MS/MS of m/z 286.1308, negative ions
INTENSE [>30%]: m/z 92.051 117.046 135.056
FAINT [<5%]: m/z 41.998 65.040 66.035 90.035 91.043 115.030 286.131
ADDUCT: [M-H]-
CANDIDATE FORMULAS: C14H17N5O2 (-0.5 ppm), C11H21ClF3N3 (+1.6 ppm), C11H23F2NO3S (+4.9 ppm); 11 CHNOPSFCl formulas within 5 ppm
FORMULA: C14H17N5O2
DIAGNOSTIC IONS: 41.998 = cyanate
GROUPS: amide; urea; benzene ring; pyrazole
SMILES: Cc1cc(CNC(=O)Nc2ccc(C(N)=O)cc2)n(C)n1
INSTRUMENT: Orbitrap ID-X, MSn scans merged into one pseudo-MS2
COLLISION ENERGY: NCE 15/20/40/60 merged
